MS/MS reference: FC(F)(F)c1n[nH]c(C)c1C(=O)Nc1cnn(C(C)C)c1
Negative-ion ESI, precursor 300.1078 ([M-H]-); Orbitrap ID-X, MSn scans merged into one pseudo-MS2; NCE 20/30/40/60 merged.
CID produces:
# m/z  intensidade  atribuição
65.998  4
76.019  32  C5H2N-
89.015  31  C5HN2-
111.000  5
114.010  6
132.020  38
141.021  26
142.028  6
143.036  5
152.027  100  C6H3FN3O-
190.030  20
191.037  14
233.084  15
260.095  13  C12H11FN5O-
280.101  37  C12H12F2N5O-
300.107  10  C12H13F3N5O-
